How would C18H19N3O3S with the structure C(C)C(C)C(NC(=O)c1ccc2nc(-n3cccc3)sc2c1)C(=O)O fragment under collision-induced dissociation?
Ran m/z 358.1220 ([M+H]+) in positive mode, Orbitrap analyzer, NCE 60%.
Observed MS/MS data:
199.0319:100[C11H7N2S+] 155.0598:32 227.0269:26[C12H7N2OS+] 172.0211:23 200.0397:18[C11H8N2S+] 198.0241:8[C11H6N2S+] 203.0268:6 217.0425:5[C11H9N2OS+] 244.0533:5[C12H10N3OS+] 232.0295:4[C11H8N2O2S+] 175.0321:3 312.1163:3[C17H18N3OS+] 201.0475:3[C11H9N2S+]
